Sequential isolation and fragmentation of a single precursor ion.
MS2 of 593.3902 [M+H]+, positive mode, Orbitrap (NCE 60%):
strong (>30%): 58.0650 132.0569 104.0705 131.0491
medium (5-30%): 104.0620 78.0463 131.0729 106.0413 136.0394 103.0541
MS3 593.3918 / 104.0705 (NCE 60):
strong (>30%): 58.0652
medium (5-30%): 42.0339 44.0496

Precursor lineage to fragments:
C31H53N4O7+, minus C27H43N3O5 gives C4H10NO2+
{"formula": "C31H52N4O7", "smiles": "CCCCCCCCCCCCCC(=O)NC(COC(=O)CN(C)C)C(OC(=O)CN(C)C)c1ccc([N+](=O)[O-])cc1"}
